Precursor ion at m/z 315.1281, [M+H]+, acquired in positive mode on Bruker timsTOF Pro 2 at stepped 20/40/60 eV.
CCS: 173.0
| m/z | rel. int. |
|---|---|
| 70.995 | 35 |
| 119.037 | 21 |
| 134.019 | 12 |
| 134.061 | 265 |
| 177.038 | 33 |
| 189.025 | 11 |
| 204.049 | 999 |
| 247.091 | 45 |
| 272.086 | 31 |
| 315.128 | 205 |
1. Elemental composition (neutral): C16H18N4OS
2. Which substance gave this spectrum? {[2-(4-methoxyphenyl)-1,3-thiazol-4-yl]methyl}[2-(1H-pyrazol-1-yl)ethyl]amine
3. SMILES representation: C(CNCc1csc(-c2ccc(OC)cc2)n1)n1cccn1
